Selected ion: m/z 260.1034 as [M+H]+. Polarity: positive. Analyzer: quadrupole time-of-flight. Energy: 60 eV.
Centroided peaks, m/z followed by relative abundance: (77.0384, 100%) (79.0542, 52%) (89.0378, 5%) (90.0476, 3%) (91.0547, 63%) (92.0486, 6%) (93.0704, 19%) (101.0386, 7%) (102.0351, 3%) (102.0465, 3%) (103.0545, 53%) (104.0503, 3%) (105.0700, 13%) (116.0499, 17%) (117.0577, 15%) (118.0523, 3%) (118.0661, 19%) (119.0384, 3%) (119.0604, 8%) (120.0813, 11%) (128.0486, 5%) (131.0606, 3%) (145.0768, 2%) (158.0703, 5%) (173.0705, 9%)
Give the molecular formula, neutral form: C13H13N3O3. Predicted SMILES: CCc1ccc(-c2noc(C3COC(=O)N3)n2)cc1.
